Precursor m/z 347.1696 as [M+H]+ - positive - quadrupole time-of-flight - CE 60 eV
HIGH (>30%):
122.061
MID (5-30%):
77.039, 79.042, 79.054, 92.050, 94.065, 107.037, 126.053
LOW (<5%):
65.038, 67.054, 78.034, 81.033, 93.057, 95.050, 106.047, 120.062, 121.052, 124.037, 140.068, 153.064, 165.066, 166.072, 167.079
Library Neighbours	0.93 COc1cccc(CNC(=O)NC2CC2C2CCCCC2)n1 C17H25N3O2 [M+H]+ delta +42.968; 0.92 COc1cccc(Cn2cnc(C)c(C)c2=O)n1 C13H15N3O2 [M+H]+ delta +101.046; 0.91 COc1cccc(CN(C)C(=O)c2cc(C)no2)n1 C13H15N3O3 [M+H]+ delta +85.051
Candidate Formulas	C10H19FN10O3 (-0.7 ppm), C11H27ClN4O6 (+1.2 ppm), C16H26O8 (-1.3 ppm), C15H21F3N4O2 (+1.9 ppm), C15H30ClF2O2P (-4.8 ppm); 59 CHNOPSFCl formulas within 10 ppm
Formula	C15H21F3N4O2
Smiles	C(F)(F)(F)CN1CCN(C(=O)NCc2cccc(OC)n2)CC1C
